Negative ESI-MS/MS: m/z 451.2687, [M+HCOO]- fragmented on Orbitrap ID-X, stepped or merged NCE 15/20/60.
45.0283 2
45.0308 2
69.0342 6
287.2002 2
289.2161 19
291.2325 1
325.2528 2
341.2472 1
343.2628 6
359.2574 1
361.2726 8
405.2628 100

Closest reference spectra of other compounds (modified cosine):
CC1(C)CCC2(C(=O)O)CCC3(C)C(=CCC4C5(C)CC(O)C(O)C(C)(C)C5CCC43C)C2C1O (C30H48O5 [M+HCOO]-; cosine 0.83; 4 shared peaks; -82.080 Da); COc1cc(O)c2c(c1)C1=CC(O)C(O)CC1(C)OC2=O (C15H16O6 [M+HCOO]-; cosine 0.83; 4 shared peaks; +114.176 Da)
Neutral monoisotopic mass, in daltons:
406.2719
Candidate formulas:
C25H39FOS (-0.2 ppm), C18H39N4O4P (-1.0 ppm), C22H37F3O3 (+2.5 ppm), C20H34N6O3 (+3.1 ppm), C24H38O5 (-3.5 ppm); 13 CHNOPSFCl formulas within 5 ppm
Which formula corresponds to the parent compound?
C24H38O5
Fragment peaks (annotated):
405.2628 C24H37O5-; 361.2726 C23H37O3-; 343.2628 C23H35O2-; 289.2161 C19H29O2-; 69.0342 C4H5O-
How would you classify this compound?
Bile acids, alcohols and derivatives
Biosynthetic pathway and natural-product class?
Terpenoids > Steroids > Cholane steroids
Compound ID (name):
7 alpha,12alpha-Dihydroxy-3-ketocholanic acid
Identify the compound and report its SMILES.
CC(CCC(=O)O)C1CCC2C3C(O)CC4CC(=O)CCC4(C)C3CC(O)C12C
